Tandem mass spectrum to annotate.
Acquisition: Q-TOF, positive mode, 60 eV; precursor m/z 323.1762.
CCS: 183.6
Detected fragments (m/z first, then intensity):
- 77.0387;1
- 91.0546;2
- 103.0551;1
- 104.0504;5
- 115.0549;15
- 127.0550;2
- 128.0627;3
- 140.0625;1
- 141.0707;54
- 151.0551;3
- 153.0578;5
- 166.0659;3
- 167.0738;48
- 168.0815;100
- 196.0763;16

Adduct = [M+H]+
Formula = C20H22N2O2
Groups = amide, alcohol, benzene ring, pyridine, piperidine, pyrrolidine
Smiles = c1cccc(-c2ccc(C(=O)N3C4CCC3CC(O)C4)c(C)n2)c1
